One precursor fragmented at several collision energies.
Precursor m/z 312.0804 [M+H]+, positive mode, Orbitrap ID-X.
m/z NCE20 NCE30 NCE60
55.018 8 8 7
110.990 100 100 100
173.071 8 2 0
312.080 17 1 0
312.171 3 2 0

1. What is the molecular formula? C16H13N3O2S
2. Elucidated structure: N1(C(=O)c2cccs2)CC(c2nc(-c3ccccc3)no2)C1
